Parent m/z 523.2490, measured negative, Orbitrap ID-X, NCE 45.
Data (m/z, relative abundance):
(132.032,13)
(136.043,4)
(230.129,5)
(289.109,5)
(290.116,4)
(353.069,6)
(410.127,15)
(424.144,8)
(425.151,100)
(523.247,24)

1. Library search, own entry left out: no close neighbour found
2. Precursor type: [M-H]-
3. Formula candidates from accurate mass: C27H36N6O3S (-1.3 ppm), C28H42Cl2N2O3 (-1.9 ppm), C19H44Cl2FN6O3P (-2.1 ppm), C21H41ClF4N4O2S (-2.3 ppm), C25H35F3N6OS (+3.4 ppm); 149 CHNOPSFCl formulas within 5 ppm
4. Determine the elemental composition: C27H36N6O3S
5. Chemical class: Benzenoids > Benzene and substituted derivatives > Benzenesulfonamides
6. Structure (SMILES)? Cc1cnc(Nc2ccc(OCCN3CCCC3)cc2)nc1Nc1cccc(S(=O)(=O)NC(C)(C)C)c1
7. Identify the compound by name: Fedratinib
